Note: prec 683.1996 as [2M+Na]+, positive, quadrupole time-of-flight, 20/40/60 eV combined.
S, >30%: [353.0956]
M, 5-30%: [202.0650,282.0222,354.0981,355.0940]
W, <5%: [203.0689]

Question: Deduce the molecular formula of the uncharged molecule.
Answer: C14H19FN2O4S
Question: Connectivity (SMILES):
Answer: O=C(O)C(CNS(=O)(=O)N1CCCC1)Cc1cccc(F)c1
